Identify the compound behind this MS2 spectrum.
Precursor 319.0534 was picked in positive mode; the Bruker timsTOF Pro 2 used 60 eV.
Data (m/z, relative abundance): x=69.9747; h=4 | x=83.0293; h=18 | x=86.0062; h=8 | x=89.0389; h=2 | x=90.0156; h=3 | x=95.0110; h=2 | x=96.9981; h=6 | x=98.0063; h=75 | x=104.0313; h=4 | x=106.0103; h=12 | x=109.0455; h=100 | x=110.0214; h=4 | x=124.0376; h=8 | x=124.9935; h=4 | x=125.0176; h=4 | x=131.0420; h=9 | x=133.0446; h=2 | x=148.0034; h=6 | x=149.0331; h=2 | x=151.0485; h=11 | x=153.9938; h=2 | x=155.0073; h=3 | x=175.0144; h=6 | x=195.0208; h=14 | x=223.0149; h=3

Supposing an [M+H]+ ion, M works out to 319.0534 - 1.0073 = 318.0461 Da.
Taking C13H10F4N2OS from the 90 candidates at 10 ppm (+3.5 ppm error, RDBE 8).
Assigned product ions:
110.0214 C3H3F3N+, loss of C10H8FNOS
106.0103 C3H2F2NO+, loss of C10H9F2NS
98.0063 C4H4NS+, loss of C9H7F4NO
96.9981 C4H3NS+, loss of C9H8F4NO
90.0156 C3H2F2N+, loss of C10H9F2NOS
86.0062 C3H4NS+, loss of C10H7F4NO
Putative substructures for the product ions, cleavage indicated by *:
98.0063 *Cc1ncc(*)s1
96.9981 *Cc1ncc(*)s1
86.0062 *c1cnc(*)s1
Pretty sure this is O=C(NCC(F)(F)F)c1cnc(Cc2ccc(F)cc2)s1 - formula checks out as C13H10F4N2OS.
